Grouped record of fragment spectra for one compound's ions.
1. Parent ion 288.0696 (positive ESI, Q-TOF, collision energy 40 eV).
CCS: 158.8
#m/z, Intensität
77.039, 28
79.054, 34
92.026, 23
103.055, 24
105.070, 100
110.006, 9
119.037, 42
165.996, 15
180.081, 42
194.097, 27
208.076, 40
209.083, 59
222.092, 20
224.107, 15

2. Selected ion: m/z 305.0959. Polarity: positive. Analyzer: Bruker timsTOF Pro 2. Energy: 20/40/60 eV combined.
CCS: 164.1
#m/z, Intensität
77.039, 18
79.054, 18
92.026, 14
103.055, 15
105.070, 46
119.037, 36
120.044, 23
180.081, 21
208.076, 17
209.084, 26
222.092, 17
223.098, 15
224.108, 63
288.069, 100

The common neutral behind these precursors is 304.0889 from 288.0696 as [M+H-NH3]+, 304.0886 from 305.0959 as [M+H]+.
formula: C15H16N2O3S
fragments: from the [M+H]+ precursor, 288.069 C15H14NO3S+; 120.044 C7H6NO+; 119.037 C7H5NO+; 105.070 C8H9+; 77.039 C6H5+
smiles: Cc1ccc(C)c(S(=O)(=O)Nc2ccccc2C(N)=O)c1
